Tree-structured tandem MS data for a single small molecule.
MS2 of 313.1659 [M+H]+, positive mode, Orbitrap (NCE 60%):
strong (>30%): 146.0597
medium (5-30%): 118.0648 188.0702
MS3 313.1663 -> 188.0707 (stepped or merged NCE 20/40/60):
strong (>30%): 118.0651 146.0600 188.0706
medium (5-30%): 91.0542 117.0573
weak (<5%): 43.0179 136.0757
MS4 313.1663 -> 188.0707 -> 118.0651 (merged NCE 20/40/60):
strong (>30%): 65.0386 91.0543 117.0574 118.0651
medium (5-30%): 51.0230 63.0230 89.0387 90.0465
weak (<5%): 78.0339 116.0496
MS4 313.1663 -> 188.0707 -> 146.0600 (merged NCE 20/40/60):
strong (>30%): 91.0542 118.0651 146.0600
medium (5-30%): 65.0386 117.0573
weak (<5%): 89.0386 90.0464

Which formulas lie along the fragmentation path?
C17H21N4O2+ -(C6H11N3)-> C11H10NO2+ -(C3H2O2)-> C8H8N+
C17H21N4O2+ -(C6H11N3)-> C11H10NO2+ -(C2H2O)-> C9H8NO+
formula	C17H20N4O2
smiles	CC(=O)N1CCc2cc(C(=O)Nc3c(C)c(C)nn3C)ccc21
